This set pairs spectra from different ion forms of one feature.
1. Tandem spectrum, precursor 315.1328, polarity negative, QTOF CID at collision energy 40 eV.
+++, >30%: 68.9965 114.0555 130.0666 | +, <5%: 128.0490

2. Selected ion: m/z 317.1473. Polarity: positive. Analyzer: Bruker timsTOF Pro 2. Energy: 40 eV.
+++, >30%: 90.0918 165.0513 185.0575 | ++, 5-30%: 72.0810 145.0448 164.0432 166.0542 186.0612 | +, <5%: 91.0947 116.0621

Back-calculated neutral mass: 316.1401 from 315.1328 as [M-H]-, 316.1400 from 317.1473 as [M+H]+.
- Which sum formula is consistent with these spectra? C15H19F3N2O2
- Fragment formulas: from the [M+H]+ precursor, 185.0575 C10H8F3+; 165.0513 C10H7F2+; 164.0432 C10H6F2+; 145.0448 C10H6F+; 90.0918 C4H12NO+
- Compound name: 3-[(2R)-1-hydroxybutan-2-yl]-1-[1-(trifluoromethyl)-2,3-dihydro-1H-inden-1-yl]urea
- Canonical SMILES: CCC(CO)NC(=O)NC1(C(F)(F)F)CCc2ccccc21
